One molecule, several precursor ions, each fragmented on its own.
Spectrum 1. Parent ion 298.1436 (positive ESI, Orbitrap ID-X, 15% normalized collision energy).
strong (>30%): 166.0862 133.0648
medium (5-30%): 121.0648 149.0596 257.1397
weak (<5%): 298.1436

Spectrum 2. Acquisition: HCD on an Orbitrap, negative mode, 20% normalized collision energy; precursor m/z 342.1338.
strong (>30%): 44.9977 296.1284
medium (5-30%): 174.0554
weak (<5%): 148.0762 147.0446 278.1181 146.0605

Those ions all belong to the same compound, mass 297.1363 from 298.1436 as [M+H]+, 297.1356 from 342.1338 as [M+HCOO]-.
FORMULA	C18H19NO3
FRAGMENTS	from the [M+HCOO]- precursor, 296.1284 C18H18NO3-; 174.0554 C10H8NO2-; 148.0762 C9H10NO-; 147.0446 C9H7O2-
SMILES	c1(OC)cccc(CC(=O)NC2c3ccccc3CC2O)c1
